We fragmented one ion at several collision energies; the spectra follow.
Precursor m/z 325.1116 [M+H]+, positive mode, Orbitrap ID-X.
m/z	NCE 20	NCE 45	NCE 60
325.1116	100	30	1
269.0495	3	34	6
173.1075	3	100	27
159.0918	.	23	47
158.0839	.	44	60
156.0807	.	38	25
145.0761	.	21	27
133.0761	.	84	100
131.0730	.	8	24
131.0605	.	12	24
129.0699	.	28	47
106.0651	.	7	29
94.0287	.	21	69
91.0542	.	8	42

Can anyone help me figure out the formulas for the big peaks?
269.0495 C13H9N4OS+
Formula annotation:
C17H16N4OS
Output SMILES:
CC(C)(C)c1ccc(-c2nn3c(-c4ccco4)nnc3s2)cc1
